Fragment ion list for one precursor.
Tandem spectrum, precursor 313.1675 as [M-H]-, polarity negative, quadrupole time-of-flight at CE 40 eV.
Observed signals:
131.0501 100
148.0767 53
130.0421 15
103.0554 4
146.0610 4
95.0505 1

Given [M-H]-, one obtains M = 313.1675 + 1.0073 = 314.1748 Da.
Elemental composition C17H22N4O2 (+1.6 ppm, RDBE 9), picked from 28 formulas within 10 ppm.
Breaking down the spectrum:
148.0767 C9H10NO-, loss of C8H11N3O
146.0610 C9H8NO-, loss of C8H13N3O
131.0501 C9H7O-, loss of C8H14N4O
130.0421 C7H4N3-, loss of C10H17NO2
103.0554 C8H7-, loss of C9H14N4O2
Spectrum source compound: O=C(Nc1cnn(CC(C)C)c1)NC1CCc2c(O)cccc21, C17H22N4O2.
